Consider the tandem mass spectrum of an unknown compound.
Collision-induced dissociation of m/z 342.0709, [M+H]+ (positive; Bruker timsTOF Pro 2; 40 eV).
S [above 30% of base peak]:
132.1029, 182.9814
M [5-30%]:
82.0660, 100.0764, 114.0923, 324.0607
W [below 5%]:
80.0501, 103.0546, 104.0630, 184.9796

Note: [M+H]+ assumed; M = 342.0709 - 1.0073 = 341.0636 Da.
Allowing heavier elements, C15H20BrNO3 fits at +2.8 ppm (RDBE 6).
Observed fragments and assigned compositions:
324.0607 C15H19BrNO2+, loss of water (H2O)
182.9814 C8H8Br+, loss of C7H13NO3
132.1029 C6H14NO2+, loss of C9H7BrO
114.0923 C6H12NO+, loss of C9H9BrO2
104.0630 C8H8+, loss of C7H13BrNO3
100.0764 C5H10NO+, loss of C10H11BrO2
82.0660 C5H8N+, loss of C10H13BrO3
80.0501 C5H6N+, loss of C10H15BrO3
Substructure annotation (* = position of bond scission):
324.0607 *CC1CC(OC)CN1C(=O)Cc1ccc(C)c(Br)c1
182.9814 *Cc1ccc(C)c(Br)c1
132.1029 *N1CC(OC)CC1CO
114.0923 *CC1CC(OC)CN1*
Confirmed: COC1CC(CO)N(C(=O)Cc2ccc(C)c(Br)c2)C1 (C15H20BrNO3).
